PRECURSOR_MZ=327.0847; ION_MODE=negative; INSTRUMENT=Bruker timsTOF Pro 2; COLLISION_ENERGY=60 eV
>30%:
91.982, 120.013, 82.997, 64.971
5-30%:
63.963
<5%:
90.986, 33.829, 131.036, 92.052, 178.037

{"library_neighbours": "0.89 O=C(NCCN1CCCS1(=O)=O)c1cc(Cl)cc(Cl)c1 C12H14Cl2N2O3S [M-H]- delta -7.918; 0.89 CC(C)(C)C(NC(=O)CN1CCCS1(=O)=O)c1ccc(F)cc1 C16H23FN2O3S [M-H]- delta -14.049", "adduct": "[M-H]-", "formula": "C14H20N2O3S2", "fragments": "120.013 C3H6NO2S-; 91.982 CH2NO2S-; 82.997 C4H3S-; 64.971 HO2S-; 63.963 O2S-", "smiles": "O=C(CCN1CCCS1(=O)=O)NC(c1cccs1)C1CC1"}
